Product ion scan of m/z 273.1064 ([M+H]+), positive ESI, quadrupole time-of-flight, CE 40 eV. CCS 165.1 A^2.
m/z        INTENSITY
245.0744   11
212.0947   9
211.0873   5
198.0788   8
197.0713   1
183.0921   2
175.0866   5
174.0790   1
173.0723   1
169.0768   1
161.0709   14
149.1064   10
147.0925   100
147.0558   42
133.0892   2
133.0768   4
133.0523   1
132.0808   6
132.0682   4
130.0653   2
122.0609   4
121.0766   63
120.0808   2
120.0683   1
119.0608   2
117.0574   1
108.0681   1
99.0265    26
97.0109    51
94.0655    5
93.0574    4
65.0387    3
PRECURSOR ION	C15H17N2OS+
FRAGMENTS	147.0925 C9H11N2+, 147.0558 C8H7N2O+, 121.0766 C7H9N2+, 99.0265 C5H7S+, 97.0109 C5H5S+
FORMULA	C15H16N2OS
SMILES	O=C(Cc1cccs1)Nc1ccc2c(c1)CCCN2
